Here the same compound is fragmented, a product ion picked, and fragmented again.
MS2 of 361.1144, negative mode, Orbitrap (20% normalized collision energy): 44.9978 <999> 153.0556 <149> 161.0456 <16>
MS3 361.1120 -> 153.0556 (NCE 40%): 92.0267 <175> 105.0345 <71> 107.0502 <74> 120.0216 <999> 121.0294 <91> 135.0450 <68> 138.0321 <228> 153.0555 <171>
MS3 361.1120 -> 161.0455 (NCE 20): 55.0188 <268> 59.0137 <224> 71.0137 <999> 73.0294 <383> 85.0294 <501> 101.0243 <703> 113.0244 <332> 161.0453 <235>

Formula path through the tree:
C15H21O10- -(C7H12O7)-> C8H9O3-
C15H21O10- -(C9H12O5)-> C6H9O5-
Anyone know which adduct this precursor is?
[M+HCOO]-
What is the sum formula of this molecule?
C14H20O8
Name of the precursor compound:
vanilloloside
Connectivity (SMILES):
COc1cc(CO)ccc1OC1OC(CO)C(O)C(O)C1O
